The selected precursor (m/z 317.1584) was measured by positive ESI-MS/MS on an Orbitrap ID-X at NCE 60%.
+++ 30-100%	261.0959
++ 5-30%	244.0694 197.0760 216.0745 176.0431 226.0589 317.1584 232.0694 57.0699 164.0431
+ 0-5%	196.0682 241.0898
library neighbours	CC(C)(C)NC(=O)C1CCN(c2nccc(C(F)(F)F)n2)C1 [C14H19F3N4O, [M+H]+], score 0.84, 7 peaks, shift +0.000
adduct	[M+H]+
candidate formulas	C14H19F3N4O (+0.1 ppm), C13H26F2O4S (-2.7 ppm), C9H17FN10O2 (-2.8 ppm), C10H26FN4O2PS (+4.1 ppm), C19H24O2S (+4.5 ppm); 21 CHNOPSFCl formulas within 5 ppm
formula	C14H19F3N4O
neutral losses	C4H8 (butene) to 261.0959
diagnostic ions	57.0699 = butyl cation
smiles	CC(C)(C)NC(=O)C1CCN(c2cc(C(F)(F)F)ncn2)C1
name	N-tert-butyl-1-[6-(trifluoromethyl)pyrimidin-4-yl]pyrrolidine-3-carboxamide
